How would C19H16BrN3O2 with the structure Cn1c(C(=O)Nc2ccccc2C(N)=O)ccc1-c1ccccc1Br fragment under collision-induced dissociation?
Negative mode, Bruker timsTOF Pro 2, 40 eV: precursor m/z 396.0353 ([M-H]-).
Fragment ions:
78.918 (62, Br-), 117.045 (8, C7H5N2-), 161.037 (34, C8H5N2O2-), 233.989 (13), 233.996 (27), 353.031 (4, C18H14BrN2O-), 378.026 (100, C19H13BrN3O-), 396.038 (6, C19H15BrN3O2-)
CCS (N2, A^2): 198.8
